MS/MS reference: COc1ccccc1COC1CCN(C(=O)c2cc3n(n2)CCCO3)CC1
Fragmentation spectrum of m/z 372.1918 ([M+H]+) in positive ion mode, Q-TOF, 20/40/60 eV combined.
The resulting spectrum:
121.0654:999[C8H9O+] 91.0549:900[C7H7+] 271.1085:521[C15H15N2O3+] 151.0509:473[C7H7N2O2+] 264.1350:363[C13H18N3O3+] 372.1925:362[C20H26N3O4+] 165.0666:133[C8H9N2O2+] 93.0706:93[C7H9+] 243.0771:51 234.1246:33[C12H16N3O2+] 173.0603:31[C11H9O2+] 214.0528:22 187.0765:22[C12H11O2+] 77.0395:21[C6H5+] 115.0549:21[C9H7+] 186.0559:21
Collision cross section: 192.0
